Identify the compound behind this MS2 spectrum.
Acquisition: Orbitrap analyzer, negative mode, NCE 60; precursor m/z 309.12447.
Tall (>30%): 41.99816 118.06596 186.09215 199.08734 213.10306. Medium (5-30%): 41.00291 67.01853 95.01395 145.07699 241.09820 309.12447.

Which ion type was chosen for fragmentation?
[M-H]-
Which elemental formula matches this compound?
C18H18N2O3
Assigned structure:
N(C(=O)C1CC1)c1ccc2c(c1)CN(C(=O)c1ccco1)CC2
